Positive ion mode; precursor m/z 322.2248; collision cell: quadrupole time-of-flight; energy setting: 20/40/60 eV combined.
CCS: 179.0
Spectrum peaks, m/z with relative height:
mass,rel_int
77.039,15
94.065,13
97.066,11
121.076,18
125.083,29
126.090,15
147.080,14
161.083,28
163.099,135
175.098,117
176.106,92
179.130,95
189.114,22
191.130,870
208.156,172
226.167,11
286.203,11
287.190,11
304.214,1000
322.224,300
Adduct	[M+H]+
Neutral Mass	321.2165
Precursor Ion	C16H28N5O2+
Fragments	304.214 C16H26N5O+; 208.156 C10H18N5+; 191.130 C10H15N4+; 179.130 C9H15N4+; 176.106 C11H14NO+; 175.098 C9H11N4+; 163.099 C8H11N4+
Neutral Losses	H2O (water) to 304.214
Formula	C16H27N5O2
Rdbe	6
Groups	amide; alcohol; aniline nitrogen
Smiles	C(=O)(NCC1CC(c2nnc(N(C)C)[nH]2)CC1O)C1CC(C)C1
